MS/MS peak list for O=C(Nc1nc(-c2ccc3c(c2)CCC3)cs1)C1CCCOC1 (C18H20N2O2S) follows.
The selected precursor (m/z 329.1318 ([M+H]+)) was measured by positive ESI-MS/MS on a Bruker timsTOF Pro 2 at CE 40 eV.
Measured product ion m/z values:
+++ (above 30% of base peak): 217.080 [C12H13N2S+] | ++ (5-30%): 229.080 [C13H13N2S+],243.059 [C13H11N2OS+] | + (below 5%): 147.027,175.058,85.065 [C5H9O+],158.097
Ion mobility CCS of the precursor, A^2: 183.8
